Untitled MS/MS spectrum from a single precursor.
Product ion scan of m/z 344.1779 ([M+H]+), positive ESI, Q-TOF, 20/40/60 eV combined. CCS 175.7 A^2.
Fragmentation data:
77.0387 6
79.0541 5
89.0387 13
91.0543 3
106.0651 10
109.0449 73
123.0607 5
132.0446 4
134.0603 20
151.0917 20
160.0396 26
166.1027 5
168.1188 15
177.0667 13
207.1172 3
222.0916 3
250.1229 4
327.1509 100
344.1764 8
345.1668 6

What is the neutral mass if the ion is [M+H]+? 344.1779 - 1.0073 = 343.1706 Da.
Mass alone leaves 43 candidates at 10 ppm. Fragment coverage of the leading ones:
C16H23F2N3O3 -0.4 ppm, 88%
C12H22FN9S +1.0 ppm, 81%
C19H22FN3O2 +3.0 ppm, 94%
Highest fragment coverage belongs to C19H22FN3O2, which deviates by +3.0 ppm and has RDBE 10.
Explaining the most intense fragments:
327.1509 C19H20FN2O2+, loss of ammonia (H3N)
177.0667 C9H9N2O2+, loss of C10H14FN
168.1188 C10H15FN+, loss of C9H8N2O2
160.0396 C9H6NO2+, loss of C10H17FN2
151.0917 C10H12F+, loss of C9H11N3O2
134.0603 C8H8NO+, loss of C11H15FN2O
109.0449 C7H6F+, loss of C12H17N3O2; fluorobenzyl
106.0651 C7H8N+, loss of C12H15FN2O2
89.0387 C7H5+, loss of C12H18FN3O2
Substructures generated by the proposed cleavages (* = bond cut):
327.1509 *C(=O)c1cccc(CNC(=O)NCC(C)(C)c2ccc(F)cc2)c1
177.0667 *C(=O)NCc1cccc(C(N)=O)c1
168.1188 *NCC(C)(C)c1ccc(F)cc1
160.0396 *C(=O)NCc1cccc(C(*)=O)c1
Structure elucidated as C(=O)(NCc1cccc(C(N)=O)c1)NCC(C)(C)c1ccc(F)cc1; its formula is C19H22FN3O2.
